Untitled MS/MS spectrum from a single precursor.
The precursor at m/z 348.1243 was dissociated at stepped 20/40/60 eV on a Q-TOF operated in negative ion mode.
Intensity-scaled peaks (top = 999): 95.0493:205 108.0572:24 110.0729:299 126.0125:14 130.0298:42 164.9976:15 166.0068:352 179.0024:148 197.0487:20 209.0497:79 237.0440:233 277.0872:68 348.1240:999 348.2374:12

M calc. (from [M-H]-): 348.1243 + 1.0073 = 349.1316 Da
74 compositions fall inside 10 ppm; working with C16H20ClN5O2 (+2.9 ppm; RDBE 9).
Which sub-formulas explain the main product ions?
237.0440 C11H10ClN2O2-, loss of C5H9N3
209.0497 C10H10ClN2O-, loss of C6H9N3O
179.0024 C8H4ClN2O-, loss of C8H15N3O
166.0068 C8H5ClNO-, loss of C8H14N4O
110.0729 C5H8N3-, loss of C11H11ClN2O2
Bond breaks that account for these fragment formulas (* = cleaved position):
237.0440 *C(=O)CNc1cc(Cl)ccc1C(=O)NCC
209.0497 *CNc1cc(Cl)ccc1C(=O)NCC
110.0729 *Nc1cc(C)nn1C
Identified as N(CC)C(=O)c1ccc(Cl)cc1NCC(=O)Nc1cc(C)nn1C (molecular formula C16H20ClN5O2).
